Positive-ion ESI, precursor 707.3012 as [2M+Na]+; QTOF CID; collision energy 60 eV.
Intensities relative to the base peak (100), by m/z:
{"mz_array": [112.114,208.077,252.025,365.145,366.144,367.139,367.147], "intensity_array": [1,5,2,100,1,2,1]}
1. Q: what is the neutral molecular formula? C15H26N4OS2
2. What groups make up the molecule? amide, thioether, piperidine
3. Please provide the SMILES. CCC1CCCCN1C(=O)CSc1nnc(NCC(C)C)s1
